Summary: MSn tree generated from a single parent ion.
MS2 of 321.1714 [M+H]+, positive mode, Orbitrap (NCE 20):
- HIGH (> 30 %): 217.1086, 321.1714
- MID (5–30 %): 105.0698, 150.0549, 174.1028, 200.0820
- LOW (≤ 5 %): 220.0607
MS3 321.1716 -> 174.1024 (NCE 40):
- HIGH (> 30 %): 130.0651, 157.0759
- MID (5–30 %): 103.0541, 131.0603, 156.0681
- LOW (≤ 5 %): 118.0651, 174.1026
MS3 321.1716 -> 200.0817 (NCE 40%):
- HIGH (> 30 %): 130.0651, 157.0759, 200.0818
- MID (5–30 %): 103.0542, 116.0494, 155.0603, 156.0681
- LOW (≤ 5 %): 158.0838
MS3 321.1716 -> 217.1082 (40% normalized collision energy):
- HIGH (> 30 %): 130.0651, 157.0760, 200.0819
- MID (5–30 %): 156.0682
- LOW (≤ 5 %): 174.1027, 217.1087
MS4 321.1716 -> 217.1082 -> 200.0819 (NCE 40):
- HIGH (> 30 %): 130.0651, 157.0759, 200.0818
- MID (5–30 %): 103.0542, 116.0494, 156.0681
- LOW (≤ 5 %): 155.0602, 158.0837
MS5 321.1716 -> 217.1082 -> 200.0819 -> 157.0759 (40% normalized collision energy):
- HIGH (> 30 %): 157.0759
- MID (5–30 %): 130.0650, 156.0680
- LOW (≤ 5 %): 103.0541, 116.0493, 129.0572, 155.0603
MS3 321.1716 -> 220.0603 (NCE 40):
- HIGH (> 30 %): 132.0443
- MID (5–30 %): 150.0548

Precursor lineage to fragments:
C19H21N4O+ -(C9H9NO)-> C10H12N3+
C19H21N4O+ -(C8H11N)-> C11H10N3O+
C19H21N4O+ -(C8H8)-> C11H13N4O+ -(H3N)-> C11H10N3O+ -(CHNO)-> C10H9N2+
- From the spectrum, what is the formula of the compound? C19H20N4O
- Propose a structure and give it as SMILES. CC(NC(=O)NCc1ccccc1-n1ccnc1)c1ccccc1
